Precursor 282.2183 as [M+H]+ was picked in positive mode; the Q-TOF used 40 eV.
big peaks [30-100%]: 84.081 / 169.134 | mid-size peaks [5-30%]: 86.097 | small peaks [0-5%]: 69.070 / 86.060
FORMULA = C15H27N3O2
GROUPS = amide, lactam, primary amine, piperidine
SMILES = CCC(C)C(N)C(=O)N1CCCC(N2CCCC2=O)C1
